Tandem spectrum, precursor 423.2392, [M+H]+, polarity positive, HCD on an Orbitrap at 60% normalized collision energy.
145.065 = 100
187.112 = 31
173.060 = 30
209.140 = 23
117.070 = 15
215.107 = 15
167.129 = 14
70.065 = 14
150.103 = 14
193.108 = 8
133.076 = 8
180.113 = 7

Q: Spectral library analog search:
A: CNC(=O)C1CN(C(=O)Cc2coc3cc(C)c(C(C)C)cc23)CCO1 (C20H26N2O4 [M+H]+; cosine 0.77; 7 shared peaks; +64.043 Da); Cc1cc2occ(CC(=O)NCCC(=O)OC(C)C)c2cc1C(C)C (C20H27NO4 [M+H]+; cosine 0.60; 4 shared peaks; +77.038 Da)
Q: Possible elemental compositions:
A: C24H30N4O3 (+0.3 ppm), C22H32F2N4S (+0.8 ppm), C18H35ClF4N2O2 (-0.9 ppm), C19H39ClN4S2 (+3.4 ppm); 39 CHNOPSFCl formulas within 5 ppm
Q: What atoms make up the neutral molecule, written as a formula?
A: C24H30N4O3
Q: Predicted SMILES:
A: CC(=O)Nc1cn[nH]c1C1CCCN(C(=O)Cc2coc3cc(C)c(C(C)C)cc23)C1
